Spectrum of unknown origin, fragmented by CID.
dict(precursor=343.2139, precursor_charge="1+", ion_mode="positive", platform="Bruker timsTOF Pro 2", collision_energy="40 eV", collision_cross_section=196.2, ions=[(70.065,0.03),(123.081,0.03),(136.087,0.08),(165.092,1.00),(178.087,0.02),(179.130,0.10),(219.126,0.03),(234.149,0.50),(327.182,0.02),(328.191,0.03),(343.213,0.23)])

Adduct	[M+H]+
Formula	C19H26N4O2
Groups	amide; aniline nitrogen; piperazine; furan; pyrimidine
Name	4-[4-(5-tert-butyl-2-methylfuran-3-carbonyl)piperazin-1-yl]-2-methylpyrimidine
Smiles	C1CN(C(=O)c2cc(C(C)(C)C)oc2C)CCN1c1ccnc(C)n1
